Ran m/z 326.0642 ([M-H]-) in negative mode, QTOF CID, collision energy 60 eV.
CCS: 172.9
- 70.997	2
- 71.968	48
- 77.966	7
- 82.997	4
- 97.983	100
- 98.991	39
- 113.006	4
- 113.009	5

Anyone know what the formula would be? C13H17N3O3S2
Fragmentation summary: 113.006 C5H5OS-, 98.991 C4H3OS-, 82.997 C4H3S-, 77.966 NO2S-
Unsaturation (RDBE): 7
Elucidated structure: COc1ccsc1S(=O)(=O)NCC1CCc2nccn2C1
